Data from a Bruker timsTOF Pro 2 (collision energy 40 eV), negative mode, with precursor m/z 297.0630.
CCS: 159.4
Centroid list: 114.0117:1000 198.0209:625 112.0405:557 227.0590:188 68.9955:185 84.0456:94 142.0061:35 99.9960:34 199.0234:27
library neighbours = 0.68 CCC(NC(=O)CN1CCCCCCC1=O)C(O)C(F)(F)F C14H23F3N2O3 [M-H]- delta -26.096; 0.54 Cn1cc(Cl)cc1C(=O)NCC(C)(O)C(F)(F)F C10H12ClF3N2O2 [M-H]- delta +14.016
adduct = [M-H]-
formula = C11H14ClF3N2O2
smiles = Cn1cc(Cl)cc1C(=O)NC(CC)C(O)C(F)(F)F
name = 4-chloro-1-methyl-N-(1,1,1-trifluoro-2-hydroxypentan-3-yl)-1H-pyrrole-2-carboxamide
